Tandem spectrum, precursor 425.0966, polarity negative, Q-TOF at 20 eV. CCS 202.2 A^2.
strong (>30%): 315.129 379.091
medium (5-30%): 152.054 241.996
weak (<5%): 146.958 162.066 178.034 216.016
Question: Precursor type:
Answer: [M+HCOO]-
Question: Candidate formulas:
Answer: C18H15F3N2O4 (0.0 ppm), C16H20N4O3S2 (+1.9 ppm), C14H22Cl2N4O4 (-9.0 ppm); 166 CHNOPSFCl formulas within 10 ppm
Question: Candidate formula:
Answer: C16H20N4O3S2
Question: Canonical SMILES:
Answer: CC1CC(NC(=O)Nc2cn(C)nc2C2CC2)c2ccsc2S1(=O)=O
